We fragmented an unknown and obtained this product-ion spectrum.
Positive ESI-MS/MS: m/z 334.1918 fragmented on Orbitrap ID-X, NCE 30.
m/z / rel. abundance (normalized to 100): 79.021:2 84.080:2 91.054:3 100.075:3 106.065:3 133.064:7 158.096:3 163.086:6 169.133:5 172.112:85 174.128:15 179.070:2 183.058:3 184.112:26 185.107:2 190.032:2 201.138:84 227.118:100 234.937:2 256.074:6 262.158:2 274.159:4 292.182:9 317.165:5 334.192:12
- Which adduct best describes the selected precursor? [M+H]+
- Neutral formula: C21H23N3O
- Compound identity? N-benzyl-1-ethyl-1,3,4,6-tetrahydro-5H-azepino[5,4,3-cd]indole-5-carboxamide
- SMILES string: c1c2c3c(cccc3n1CC)CN(C(=O)NCc1ccccc1)CC2
